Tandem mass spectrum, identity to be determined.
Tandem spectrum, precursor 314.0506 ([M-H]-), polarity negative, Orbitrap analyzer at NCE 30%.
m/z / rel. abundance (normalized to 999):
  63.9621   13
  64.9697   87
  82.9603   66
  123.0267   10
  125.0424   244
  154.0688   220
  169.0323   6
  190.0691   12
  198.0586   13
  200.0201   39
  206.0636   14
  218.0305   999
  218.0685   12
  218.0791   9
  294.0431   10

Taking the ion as [M-H]-, the neutral mass is 314.0506 + 1.0073 = 315.0579 Da.
Taking C11H16F3NO2S2 from the 30 candidates at 5 ppm (+1.3 ppm error, RDBE 3).
Fragment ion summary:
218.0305 C8H12NO2S2-, loss of C3H3F3
200.0201 C8H10NOS2-, loss of C3H5F3O
64.9697 HO2S-, loss of C11H14F3NS
Best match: CC(C)(CNS(=O)(=O)CCC(F)(F)F)c1ccsc1 [C11H16F3NO2S2]
